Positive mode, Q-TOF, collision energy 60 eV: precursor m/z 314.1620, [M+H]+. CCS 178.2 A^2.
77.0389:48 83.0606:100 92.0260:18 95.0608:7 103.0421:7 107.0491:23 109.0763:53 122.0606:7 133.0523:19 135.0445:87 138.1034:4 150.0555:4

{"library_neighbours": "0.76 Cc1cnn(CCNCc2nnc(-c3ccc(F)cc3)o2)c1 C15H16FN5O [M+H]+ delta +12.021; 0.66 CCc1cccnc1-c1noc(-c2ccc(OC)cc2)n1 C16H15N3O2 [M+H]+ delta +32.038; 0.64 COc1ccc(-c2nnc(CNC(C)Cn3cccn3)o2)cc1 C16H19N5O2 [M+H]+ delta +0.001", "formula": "C16H19N5O2", "fragments": "109.0763 C6H9N2+, 83.0606 C4H7N2+, 77.0389 C6H5+", "smiles": "COc1ccc(-c2nnc(CNCCn3cc(C)cn3)o2)cc1", "name": "{[5-(4-methoxyphenyl)-1,3,4-oxadiazol-2-yl]methyl}[2-(4-methyl-1H-pyrazol-1-yl)ethyl]amine"}
